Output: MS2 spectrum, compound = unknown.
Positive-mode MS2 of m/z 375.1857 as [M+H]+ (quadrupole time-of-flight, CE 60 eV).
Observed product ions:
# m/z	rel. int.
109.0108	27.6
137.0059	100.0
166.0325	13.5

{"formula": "C19H26N4O2S", "smiles": "CC(C)c1nc(C2CCCCCN2C(=O)c2cc3c(s2)CCNC3)no1", "name": "2-[5-(propan-2-yl)-1,2,4-oxadiazol-3-yl]-1-{4H,5H,6H,7H-thieno[3,2-c]pyridine-2-carbonyl}azepane"}
